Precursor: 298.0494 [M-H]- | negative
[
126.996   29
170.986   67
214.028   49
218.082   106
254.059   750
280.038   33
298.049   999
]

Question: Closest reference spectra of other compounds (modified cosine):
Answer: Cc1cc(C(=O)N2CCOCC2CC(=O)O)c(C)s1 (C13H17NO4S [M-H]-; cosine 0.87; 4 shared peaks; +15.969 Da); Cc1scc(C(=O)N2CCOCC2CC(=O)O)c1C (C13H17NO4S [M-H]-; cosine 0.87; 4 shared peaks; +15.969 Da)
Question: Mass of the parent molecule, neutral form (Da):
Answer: 299.0561
Question: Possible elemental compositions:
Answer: C9H15FNO7P (-1.1 ppm), C13H14ClNO5 (+2.1 ppm), C8H15Cl2N5O3 (+5.0 ppm); 53 CHNOPSFCl formulas within 10 ppm
Question: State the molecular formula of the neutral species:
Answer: C13H14ClNO5
Question: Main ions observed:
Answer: 254.059 C12H13ClNO3-; 218.082 C12H12NO3-; 214.028 C9H9ClNO3-
Question: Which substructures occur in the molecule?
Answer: carboxylic acid, amide, phenol, benzene ring, morpholine, aryl chloride
Question: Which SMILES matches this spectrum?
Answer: O=C(O)CC1CN(C(=O)c2cc(O)ccc2Cl)CCO1
Question: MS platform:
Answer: Bruker timsTOF Pro 2
Question: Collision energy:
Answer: 20 eV
